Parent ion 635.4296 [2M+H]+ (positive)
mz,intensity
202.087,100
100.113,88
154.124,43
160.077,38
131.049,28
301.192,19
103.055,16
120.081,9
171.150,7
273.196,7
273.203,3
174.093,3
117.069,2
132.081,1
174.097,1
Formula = C18H27N3O2
Precursor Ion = C36H55N6O4+
Rdbe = 7
Groups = amide; primary amine; benzene ring; piperidine
Smiles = CC1CCCN(C(=O)CCNC(=O)C(C)(N)c2ccccc2)C1
Instrument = Bruker timsTOF Pro 2
Collision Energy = 60 eV
Ccs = 260.7
